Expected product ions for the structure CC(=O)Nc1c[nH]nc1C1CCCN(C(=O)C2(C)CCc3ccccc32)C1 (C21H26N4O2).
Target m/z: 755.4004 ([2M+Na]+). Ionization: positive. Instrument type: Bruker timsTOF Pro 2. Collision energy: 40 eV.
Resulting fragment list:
x = { 389.195 };
height = { 1.00 };
ion = ["C21H26N4NaO2+"]
Ion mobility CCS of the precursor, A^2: 267.8
